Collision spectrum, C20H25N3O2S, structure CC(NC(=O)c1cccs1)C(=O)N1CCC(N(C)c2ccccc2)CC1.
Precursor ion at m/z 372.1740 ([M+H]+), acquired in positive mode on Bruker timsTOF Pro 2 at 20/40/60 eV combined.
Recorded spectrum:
mz_values = { 110.990, 191.155, 84.081, 372.175, 154.033, 182.028, 108.081, 93.058 };
intensity_values = { 100, 53, 44, 31, 21, 12, 11, 3 };
annotation = ["C5H3OS+", "C12H19N2+", "C5H10N+", "C20H26N3O2S+", "C7H8NOS+", "C8H8NO2S+", "C7H10N+", "C6H7N+"]
Ion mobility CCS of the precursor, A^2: 182.1
